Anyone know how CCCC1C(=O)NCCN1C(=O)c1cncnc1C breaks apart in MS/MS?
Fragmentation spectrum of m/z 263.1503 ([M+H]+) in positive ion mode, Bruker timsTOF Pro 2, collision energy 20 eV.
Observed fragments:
Tall (>30%):
164.082 [C8H10N3O+]	263.151 [C13H19N4O2+]	235.156 [C12H19N4O+]
Medium (5-30%):
121.041 [C6H5N2O+]	236.139 [C12H18N3O2+]	218.129 [C12H16N3O+]	123.056 [C6H7N2O+]	143.118 [C7H15N2O+]
Short (<5%):
115.123 [C6H15N2+]	72.081 [C4H10N+]	217.146 [C12H17N4+]
